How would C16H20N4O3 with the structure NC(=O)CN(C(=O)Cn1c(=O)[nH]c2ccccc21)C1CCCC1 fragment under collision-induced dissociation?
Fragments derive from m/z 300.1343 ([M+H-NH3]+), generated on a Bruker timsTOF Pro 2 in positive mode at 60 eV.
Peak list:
S [30-100%]: 119.061 [C7H7N2+],147.056 [C8H7N2O+]
M [5-30%]: 92.050 [C6H6N+]
